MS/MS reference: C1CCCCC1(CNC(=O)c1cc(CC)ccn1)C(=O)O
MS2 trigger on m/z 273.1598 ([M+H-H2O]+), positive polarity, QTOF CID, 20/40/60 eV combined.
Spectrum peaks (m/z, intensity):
| m/z | rel. int. | ion |
|---|---|---|
| 273.161 | 11 | C16H21N2O2+ |
| 245.166 | 30 | C15H21N2O+ |
| 163.087 | 17 | C9H11N2O+ |
| 151.087 | 84 | C8H11N2O+ |
| 134.060 | 26 | C8H8NO+ |
| 106.065 | 100 | C7H8N+ |
| 95.085 | 24 | C7H11+ |
| 93.070 | 4 | C7H9+ |
| 79.054 | 16 | C6H7+ |
| 77.038 | 16 | C6H5+ |
| 67.054 | 6 | C5H7+ |
Collision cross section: 164.6
